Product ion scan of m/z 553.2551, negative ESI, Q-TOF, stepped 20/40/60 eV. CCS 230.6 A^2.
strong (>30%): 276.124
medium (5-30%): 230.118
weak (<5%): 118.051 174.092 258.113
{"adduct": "[2M-H]-", "neutral_mass": "277.1314", "formula": "C15H19NO4", "fragments": "276.124 C15H18NO4-, 230.118 C14H16NO2-, 174.092 C11H12NO-", "groups": "carboxylic acid, amide, alcohol, benzene ring", "name": "2-hydroxy-2-methyl-3-[(1,2,3,4-tetrahydronaphthalen-2-yl)formamido]propanoic acid", "smiles": "CC(O)(CNC(=O)C1CCc2ccccc2C1)C(=O)O"}
